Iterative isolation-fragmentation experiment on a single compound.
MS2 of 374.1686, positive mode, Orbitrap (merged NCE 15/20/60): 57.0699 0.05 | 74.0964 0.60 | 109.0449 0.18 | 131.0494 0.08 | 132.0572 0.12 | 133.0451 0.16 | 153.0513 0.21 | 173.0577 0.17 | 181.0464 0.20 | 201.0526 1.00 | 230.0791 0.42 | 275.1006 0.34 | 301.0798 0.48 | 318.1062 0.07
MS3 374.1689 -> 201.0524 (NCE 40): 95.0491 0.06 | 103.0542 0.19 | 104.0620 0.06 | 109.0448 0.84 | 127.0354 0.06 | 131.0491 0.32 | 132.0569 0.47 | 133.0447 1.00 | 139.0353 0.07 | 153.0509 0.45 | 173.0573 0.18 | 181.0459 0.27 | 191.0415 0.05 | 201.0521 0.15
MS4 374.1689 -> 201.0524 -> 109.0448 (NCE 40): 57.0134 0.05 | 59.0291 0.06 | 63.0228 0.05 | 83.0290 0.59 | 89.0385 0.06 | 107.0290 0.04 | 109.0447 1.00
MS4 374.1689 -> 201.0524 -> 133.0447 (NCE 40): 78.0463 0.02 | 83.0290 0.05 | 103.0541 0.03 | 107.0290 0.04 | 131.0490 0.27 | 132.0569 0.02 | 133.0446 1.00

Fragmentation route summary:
C17H23F3N3O3+ -(C7H15N3O2)-> C10H8F3O+
ADDUCT: [M+H]+
FORMULA: C17H22F3N3O3
SMILES: CC(C)(C)NC(=O)NC(=O)CNC1Cc2ccccc2OC1C(F)(F)F
